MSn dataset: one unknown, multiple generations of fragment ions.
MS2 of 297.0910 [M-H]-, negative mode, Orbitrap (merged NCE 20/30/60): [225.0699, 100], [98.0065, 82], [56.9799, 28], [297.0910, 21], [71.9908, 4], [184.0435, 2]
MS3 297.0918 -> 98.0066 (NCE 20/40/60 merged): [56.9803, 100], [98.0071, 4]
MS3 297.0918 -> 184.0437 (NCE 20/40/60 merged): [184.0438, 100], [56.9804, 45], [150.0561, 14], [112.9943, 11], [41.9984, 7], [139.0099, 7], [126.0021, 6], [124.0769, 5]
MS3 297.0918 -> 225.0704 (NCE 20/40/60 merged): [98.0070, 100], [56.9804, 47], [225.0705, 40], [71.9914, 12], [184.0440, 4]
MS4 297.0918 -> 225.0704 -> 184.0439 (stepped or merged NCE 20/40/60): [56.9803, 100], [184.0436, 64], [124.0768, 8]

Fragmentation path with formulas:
C13H17N2O4S- -(C9H13NO4)-> C4H4NS-
C13H17N2O4S- -(C3H4O2)-> C10H13N2O2S- -(C2H3N)-> C8H10NO2S-
{"formula": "C13H18N2O4S", "smiles": "Cc1nscc1C(=O)N(CCC(=O)O)CC1CCCO1"}
